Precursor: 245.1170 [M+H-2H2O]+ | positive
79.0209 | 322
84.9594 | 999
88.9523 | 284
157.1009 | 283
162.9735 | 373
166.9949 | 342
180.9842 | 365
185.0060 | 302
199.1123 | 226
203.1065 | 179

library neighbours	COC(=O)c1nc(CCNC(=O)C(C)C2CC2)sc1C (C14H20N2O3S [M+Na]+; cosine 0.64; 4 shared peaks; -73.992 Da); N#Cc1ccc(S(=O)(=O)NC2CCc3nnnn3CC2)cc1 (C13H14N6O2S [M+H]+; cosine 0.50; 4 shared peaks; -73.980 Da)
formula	C15H20O5
fragments	203.1065 C13H15O2+; 199.1123 C14H15O+; 157.1009 C12H13+
class	Prenol lipids / Terpene lactones
np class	Terpenoids / Sesquiterpenoids / Guaiane sesquiterpenoids
smiles	C=C1C(=O)OC2C1CCC(C)C1(CCC(=O)O1)C2(C)O
reported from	Ambrosia tenuifolia, Ambrosia confertiflora, Ambrosia cordifolia, Ambrosia canescens and others
instrument	Orbitrap ID-X
collision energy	NCE 30
